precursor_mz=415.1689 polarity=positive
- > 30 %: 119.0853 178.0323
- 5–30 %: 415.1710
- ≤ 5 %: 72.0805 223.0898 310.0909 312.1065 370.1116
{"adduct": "[M+H]+", "formula": "C22H26N2O4S", "fragments": "312.1065 C18H18NO2S+; 310.0909 C18H16NO2S+; 178.0323 C9H8NOS+; 119.0853 C9H11+; 72.0805 C4H10N+", "class": "Organoheterocyclic compounds / Benzothiazepines", "name": "diltiazem", "smiles": "COc1ccc(C2Sc3ccccc3N(CCN(C)C)C(=O)C2OC(C)=O)cc1", "instrument": "Orbitrap ID-X", "collision_energy": "20% (normalized)"}
